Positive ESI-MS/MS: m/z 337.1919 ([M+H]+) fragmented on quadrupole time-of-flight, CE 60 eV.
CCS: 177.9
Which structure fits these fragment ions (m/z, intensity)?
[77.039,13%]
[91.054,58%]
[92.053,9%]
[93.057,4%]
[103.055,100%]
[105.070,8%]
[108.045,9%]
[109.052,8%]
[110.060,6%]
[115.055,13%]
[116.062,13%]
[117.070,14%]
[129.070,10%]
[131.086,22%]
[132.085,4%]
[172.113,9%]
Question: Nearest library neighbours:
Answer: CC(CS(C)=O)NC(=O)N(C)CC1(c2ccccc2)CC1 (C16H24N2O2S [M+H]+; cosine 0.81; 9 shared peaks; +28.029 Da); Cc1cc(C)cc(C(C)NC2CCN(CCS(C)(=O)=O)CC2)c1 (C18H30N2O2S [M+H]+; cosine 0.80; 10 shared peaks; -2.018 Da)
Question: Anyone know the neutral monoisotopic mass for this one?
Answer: 336.1838
Question: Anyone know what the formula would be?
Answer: C21H24N2O2
Question: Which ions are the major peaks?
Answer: 131.086 C10H11+; 103.055 C8H7+; 91.054 C7H7+
Question: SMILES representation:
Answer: O=C(N1CCC(OCc2ccncc2)C1)C1(c2ccccc2)CCC1
